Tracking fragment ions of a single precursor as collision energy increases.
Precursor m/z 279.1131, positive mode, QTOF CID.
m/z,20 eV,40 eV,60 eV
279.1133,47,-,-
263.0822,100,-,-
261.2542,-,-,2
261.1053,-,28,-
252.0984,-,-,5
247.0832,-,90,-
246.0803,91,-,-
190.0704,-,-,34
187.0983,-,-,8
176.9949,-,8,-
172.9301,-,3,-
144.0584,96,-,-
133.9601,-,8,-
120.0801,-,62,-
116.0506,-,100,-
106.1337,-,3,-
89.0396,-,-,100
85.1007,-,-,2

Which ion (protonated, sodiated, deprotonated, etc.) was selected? [M+H-H2O]+. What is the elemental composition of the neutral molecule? C17H16N2O3. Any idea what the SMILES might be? COc1ccc(NC(=O)c2cccc3cc[nH]c23)cc1CO. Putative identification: N-[3-(hydroxymethyl)-4-methoxyphenyl]-1H-indole-7-carboxamide.
